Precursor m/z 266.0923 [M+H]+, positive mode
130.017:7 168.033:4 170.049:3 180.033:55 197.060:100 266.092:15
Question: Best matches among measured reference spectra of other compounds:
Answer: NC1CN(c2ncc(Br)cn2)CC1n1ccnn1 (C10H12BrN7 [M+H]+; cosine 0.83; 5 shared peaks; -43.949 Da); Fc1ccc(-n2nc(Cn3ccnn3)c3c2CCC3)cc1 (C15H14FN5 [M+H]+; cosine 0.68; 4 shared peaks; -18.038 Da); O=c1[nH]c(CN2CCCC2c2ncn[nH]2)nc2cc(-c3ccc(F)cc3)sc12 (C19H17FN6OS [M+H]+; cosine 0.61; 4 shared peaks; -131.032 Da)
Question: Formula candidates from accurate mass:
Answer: C7H13ClFN7O (-1.5 ppm), C8H16F4NO2P (-1.7 ppm), C10H12ClN7 (+2.8 ppm), C12H12FN3O3 (-4.7 ppm), C13H10F3N3 (+8.8 ppm); 24 CHNOPSFCl formulas within 10 ppm
Question: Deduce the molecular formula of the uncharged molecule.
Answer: C10H12ClN7
Question: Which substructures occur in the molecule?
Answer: primary amine; pyrrolidine; pyrimidine; aryl chloride
Question: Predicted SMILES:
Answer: NC1CN(c2ncc(Cl)cn2)CC1n1ccnn1
Question: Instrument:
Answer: Bruker timsTOF Pro 2
Question: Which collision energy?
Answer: 20 eV
Question: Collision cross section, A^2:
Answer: 161.5
